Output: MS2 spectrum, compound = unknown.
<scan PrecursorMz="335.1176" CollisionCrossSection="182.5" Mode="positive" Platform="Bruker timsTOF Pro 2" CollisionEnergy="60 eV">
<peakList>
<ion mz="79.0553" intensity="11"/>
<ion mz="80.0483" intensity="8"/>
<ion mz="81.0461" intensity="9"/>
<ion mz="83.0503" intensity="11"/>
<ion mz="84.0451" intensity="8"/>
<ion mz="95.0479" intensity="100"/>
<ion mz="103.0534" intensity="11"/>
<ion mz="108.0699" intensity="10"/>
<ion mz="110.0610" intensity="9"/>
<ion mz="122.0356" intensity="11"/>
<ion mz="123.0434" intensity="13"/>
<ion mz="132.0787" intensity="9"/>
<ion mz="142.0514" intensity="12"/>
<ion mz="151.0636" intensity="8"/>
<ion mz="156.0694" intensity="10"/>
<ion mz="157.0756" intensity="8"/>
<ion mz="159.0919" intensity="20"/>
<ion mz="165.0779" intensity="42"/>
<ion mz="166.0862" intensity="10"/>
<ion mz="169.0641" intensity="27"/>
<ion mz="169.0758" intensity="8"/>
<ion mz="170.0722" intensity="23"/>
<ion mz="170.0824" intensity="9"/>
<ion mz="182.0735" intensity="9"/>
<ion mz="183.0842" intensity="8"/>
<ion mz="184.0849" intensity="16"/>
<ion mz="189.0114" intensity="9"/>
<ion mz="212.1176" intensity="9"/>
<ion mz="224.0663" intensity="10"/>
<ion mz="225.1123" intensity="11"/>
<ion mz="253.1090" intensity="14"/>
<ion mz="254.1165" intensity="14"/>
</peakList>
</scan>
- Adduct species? [M+H]+
- Neutral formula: C15H18N4O3S
- Assigned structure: CCc1cccc(S(=O)(=O)Nc2cc3n(n2)CCN(C)C3=O)c1
